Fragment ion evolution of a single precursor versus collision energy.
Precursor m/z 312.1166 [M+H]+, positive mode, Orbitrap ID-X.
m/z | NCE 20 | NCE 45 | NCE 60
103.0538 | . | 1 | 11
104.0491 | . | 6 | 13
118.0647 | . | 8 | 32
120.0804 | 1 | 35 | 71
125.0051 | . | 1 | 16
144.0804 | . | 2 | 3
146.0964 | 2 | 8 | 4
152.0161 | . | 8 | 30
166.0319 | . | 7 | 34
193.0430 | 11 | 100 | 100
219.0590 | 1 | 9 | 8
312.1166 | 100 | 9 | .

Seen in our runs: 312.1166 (C17H18N3OS+) tops the low-energy scan, 193.0430 (C9H9N2OS+) tops the high-energy scan.
Formula: C17H17N3OS
Smiles: Oc1ccc2nc(N3CCN(c4ccccc4)CC3)sc2c1
Name: 2-(4-phenylpiperazin-1-yl)benzo[d]thiazol-6-ol
